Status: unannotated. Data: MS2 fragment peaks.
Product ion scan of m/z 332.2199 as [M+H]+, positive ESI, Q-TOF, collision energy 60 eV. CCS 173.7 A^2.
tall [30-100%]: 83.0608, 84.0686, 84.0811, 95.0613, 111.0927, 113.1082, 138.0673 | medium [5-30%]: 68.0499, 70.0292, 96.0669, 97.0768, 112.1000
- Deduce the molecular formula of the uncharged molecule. C16H25N7O
- Assigned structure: c1ccn(CCNC(=O)N2CCN(CC)C(c3nccn3C)C2)n1
